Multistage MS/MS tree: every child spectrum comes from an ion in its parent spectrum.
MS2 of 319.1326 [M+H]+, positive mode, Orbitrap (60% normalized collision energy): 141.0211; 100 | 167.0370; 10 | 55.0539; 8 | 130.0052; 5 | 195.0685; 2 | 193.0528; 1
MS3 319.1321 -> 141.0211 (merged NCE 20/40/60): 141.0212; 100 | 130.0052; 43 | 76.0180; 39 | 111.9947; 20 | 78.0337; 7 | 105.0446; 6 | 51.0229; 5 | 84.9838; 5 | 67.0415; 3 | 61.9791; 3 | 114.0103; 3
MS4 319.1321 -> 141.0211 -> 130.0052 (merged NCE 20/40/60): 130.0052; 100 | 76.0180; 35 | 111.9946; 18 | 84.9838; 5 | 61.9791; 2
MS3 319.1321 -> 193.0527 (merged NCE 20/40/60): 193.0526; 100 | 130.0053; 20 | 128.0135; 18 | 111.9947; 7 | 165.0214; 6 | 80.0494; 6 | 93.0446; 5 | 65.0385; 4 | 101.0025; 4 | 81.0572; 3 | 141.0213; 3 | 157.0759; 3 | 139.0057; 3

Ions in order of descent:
C16H20ClN4O+ -(C10H14N2O)-> C6H6ClN2+
C16H20ClN4O+ -(C6H10N2O)-> C10H10ClN2+
What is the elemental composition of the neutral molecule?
C16H19ClN4O
What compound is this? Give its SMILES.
CCc1cnc(OC2CCN(c3ncccc3Cl)CC2)nc1
